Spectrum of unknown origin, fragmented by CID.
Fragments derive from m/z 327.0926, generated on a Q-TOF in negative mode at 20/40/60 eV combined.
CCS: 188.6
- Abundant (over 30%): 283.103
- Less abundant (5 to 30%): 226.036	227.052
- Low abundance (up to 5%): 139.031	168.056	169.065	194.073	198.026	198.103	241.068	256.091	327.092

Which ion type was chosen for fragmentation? [M-H]-. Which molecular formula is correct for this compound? C16H16N4O2S. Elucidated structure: CCC(C)n1ncc2c(C(=O)O)cc(C=Cc3nccs3)nc21. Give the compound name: 1-(butan-2-yl)-6-[2-(1,3-thiazol-2-yl)ethenyl]-1H-pyrazolo[3,4-b]pyridine-4-carboxylic acid.
